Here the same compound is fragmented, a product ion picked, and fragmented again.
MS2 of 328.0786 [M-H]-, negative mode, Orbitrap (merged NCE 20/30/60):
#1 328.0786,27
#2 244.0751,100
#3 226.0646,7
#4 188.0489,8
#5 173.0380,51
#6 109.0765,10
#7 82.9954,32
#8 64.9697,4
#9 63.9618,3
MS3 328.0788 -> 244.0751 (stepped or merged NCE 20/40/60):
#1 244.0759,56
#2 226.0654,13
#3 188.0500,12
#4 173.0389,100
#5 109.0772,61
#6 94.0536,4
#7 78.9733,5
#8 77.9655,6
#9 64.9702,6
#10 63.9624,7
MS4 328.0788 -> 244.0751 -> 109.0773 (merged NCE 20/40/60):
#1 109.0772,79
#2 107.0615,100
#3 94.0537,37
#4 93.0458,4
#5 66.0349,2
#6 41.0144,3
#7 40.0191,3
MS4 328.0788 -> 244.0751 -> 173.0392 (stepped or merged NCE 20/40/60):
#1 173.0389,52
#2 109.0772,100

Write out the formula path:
C13H18N3O3S2- -(C4H4S)-> C9H14N3O3S- -(C3H5NO3S)-> C6H9N2-
C13H18N3O3S2- -(C4H4S)-> C9H14N3O3S- -(C3H5NO)-> C6H9N2O2S-
1. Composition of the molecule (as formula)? C13H19N3O3S2
2. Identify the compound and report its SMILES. C(C)(O)(CNS(=O)(=O)c1c(C)nn(C)c1C)c1cccs1
